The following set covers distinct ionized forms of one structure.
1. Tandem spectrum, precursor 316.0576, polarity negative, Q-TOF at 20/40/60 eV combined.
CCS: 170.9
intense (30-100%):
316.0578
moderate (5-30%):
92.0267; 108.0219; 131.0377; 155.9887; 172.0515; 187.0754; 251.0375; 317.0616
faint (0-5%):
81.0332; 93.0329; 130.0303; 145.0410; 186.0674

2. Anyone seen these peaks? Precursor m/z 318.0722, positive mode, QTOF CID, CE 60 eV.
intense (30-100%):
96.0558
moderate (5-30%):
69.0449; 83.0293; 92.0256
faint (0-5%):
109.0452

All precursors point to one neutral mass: 317.0649 from 316.0576 as [M-H]-, 317.0649 from 318.0722 as [M+H]+.
Provide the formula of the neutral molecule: C12H13F2N3O3S
Base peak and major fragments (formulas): from the [M-H]- precursor, 251.0375 C10H9N3O3S-
Inferred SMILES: Cn1nccc1NS(=O)(=O)c1ccc(OCC(F)F)cc1
Proposed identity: 4-(2,2-difluoroethoxy)-N-(1-methyl-1H-pyrazol-5-yl)benzene-1-sulfonamide
